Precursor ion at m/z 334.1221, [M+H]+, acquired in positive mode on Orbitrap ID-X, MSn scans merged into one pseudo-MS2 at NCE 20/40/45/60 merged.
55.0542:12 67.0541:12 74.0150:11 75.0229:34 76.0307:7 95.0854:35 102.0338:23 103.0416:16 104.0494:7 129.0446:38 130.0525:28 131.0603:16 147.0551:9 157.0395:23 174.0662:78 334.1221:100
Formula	C16H19N3O3S
Precursor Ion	C16H20N3O3S+
Smiles	CC1(C)CC(NC(=O)c2ccnc3ccncc23)CCS1(=O)=O
